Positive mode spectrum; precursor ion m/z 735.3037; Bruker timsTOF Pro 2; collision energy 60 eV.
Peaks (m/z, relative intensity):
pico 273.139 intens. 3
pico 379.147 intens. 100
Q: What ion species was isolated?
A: [2M+Na]+
Q: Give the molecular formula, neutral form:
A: C17H25FN2O3S
Q: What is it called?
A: 2-(3,3-dimethyl-1,1-dioxo-1lambda6-thiomorpholin-4-yl)-N-ethyl-N-[(3-fluorophenyl)methyl]acetamide
Q: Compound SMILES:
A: CCN(Cc1cccc(F)c1)C(=O)CN1CCS(=O)(=O)CC1(C)C
